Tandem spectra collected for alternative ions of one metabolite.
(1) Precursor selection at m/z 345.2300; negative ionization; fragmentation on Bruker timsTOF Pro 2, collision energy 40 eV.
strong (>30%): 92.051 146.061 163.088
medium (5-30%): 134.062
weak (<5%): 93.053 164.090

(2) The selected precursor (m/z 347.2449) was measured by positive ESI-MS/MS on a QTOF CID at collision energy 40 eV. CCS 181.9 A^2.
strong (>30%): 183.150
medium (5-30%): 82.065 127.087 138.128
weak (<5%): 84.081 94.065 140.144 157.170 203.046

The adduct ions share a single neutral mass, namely 346.2373 from 345.2300 as [M-H]-; 346.2376 from 347.2449 as [M+H]+.
Anyone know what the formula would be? C19H30N4O2
Major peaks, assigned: from the [M+H]+ precursor, 183.150 C10H19N2O+, 138.128 C9H16N+, 127.087 C6H11N2O+, 94.065 C6H8N+, 82.065 C5H8N+
Give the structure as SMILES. CC(C)CN1CCC(CNC(=O)NCCC(=O)Nc2ccccc2)C1
